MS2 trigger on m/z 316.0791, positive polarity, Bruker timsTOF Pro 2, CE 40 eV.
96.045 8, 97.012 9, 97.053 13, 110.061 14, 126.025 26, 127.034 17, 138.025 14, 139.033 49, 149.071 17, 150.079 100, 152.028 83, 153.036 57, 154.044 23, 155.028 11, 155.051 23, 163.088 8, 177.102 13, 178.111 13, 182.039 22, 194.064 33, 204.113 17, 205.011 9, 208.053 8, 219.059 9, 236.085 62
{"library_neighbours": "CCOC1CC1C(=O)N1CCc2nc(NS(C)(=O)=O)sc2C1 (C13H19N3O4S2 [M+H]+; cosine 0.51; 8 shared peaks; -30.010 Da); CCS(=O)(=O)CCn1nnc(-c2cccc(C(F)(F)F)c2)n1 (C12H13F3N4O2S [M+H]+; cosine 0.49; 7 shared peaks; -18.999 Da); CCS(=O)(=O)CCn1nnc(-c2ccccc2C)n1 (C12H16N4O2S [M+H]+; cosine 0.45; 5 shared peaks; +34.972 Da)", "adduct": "[M+H]+", "candidate_formulas": "C14H12F3NO4 (-0.1 ppm), C12H17N3O3S2 (+2.2 ppm), C11H22ClNO3S2 (-3.6 ppm), C12H9F4N5O (-7.9 ppm); 59 CHNOPSFCl formulas within 10 ppm", "formula": "C12H17N3O3S2", "fragments": "236.085 C11H14N3OS+, 182.039 C7H8N3OS+, 154.044 C6H8N3S+, 152.028 C6H6N3S+, 139.033 C6H7N2S+, 138.025 C6H6N2S+, 127.034 C5H7N2S+, 126.025 C5H6N2S+", "smiles": "CS(=O)(=O)Nc1nc2c(s1)CN(C(=O)CC1CC1)CC2"}
